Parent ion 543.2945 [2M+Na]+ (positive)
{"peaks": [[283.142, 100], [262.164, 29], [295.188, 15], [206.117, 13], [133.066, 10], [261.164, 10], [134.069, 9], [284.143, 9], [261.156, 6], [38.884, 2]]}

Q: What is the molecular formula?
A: C15H20N2O2
Q: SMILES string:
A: Cc1cccc(C(=O)N2CCC(CC(N)=O)C2)c1C
Q: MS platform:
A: Bruker timsTOF Pro 2
Q: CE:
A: 40 eV
Q: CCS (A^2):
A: 228.1
